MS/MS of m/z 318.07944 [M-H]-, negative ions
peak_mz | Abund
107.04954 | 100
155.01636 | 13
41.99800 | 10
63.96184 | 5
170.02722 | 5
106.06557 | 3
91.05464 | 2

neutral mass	319.0878
candidate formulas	C9H20ClFN3O4P (+1.0 ppm), C9H14FN7O3S (+1.3 ppm), C16H17NO4S (-3.5 ppm); 31 CHNOPSFCl formulas within 5 ppm
formula	C16H17NO4S
smiles	Cc1ccc(S(=O)(=O)NC(=O)COc2ccccc2C)cc1
name	4-methyl-N-[(2-methylphenoxy)acetyl]benzenesulfonamide
instrument	Orbitrap ID-X
collision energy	NCE 60
